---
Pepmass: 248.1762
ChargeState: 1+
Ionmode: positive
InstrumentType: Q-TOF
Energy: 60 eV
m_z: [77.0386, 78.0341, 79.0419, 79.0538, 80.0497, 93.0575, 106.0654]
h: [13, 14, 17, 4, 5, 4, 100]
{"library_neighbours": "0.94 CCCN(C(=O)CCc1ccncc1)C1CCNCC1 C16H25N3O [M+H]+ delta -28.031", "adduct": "[M+H]+", "formula": "C14H21N3O", "fragments": "106.0654 C7H8N+; 79.0419 C5H5N+; 78.0341 C5H4N+", "smiles": "C(=O)(C(C)c1cccnc1)N1CC(C)NC(C)C1", "name": "1-(3,5-dimethylpiperazin-1-yl)-2-(pyridin-3-yl)propan-1-one"}
